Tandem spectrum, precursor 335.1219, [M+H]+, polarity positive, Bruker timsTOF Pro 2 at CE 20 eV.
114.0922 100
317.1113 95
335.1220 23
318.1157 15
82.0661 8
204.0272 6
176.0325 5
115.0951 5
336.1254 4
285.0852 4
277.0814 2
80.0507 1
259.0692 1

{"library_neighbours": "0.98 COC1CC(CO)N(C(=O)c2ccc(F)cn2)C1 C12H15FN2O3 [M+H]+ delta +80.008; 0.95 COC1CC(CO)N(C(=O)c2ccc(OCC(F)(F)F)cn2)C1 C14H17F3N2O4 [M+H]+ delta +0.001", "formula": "C14H17F3N2O4", "fragments": "317.1113 C14H16F3N2O3+, 285.0852 C13H12F3N2O2+, 204.0272 C8H5F3NO2+, 176.0325 C7H5F3NO+, 114.0922 C6H12NO+, 82.0661 C5H8N+", "smiles": "COC1CC(CO)N(C(=O)c2cccc(OCC(F)(F)F)n2)C1"}
